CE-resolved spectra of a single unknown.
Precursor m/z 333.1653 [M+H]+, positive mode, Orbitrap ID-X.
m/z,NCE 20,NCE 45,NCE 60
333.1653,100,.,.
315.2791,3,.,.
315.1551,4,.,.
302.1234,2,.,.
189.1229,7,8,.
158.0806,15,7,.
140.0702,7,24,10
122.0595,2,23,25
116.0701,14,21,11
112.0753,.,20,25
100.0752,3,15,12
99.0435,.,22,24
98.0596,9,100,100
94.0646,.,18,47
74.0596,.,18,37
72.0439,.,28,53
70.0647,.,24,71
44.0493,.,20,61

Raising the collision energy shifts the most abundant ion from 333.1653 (C14H25N2O7+) to 98.0596 (C5H8NO+).
Question: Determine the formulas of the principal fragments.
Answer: 158.0806 C7H12NO3+; 140.0702 C7H10NO2+; 122.0595 C7H8NO+; 116.0701 C5H10NO2+; 112.0753 C6H10NO+; 100.0752 C5H10NO+; 99.0435 C5H7O2+; 98.0596 C5H8NO+
Question: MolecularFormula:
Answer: C14H24N2O7
Question: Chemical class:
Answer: 1,4-dioxanes
Question: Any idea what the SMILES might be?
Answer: CNC1C(O)C(NC)C2OC3(O)C(=O)CC(C)OC3OC2C1O
Question: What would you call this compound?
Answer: Spectinomycin
